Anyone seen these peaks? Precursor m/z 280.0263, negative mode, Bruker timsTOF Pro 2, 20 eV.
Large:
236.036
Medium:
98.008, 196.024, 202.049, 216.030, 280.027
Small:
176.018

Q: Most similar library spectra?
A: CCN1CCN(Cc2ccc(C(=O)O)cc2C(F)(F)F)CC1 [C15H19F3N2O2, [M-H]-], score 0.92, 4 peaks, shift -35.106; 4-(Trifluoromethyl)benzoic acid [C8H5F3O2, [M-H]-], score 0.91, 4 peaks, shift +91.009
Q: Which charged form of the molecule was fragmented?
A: [M-H]-
Q: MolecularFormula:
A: C10H10F3NO3S
Q: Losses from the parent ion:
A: CO2 (carbon dioxide) to 236.036
Q: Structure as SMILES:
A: CC(CC(=O)Nc1cc(C(=O)O)cs1)C(F)(F)F
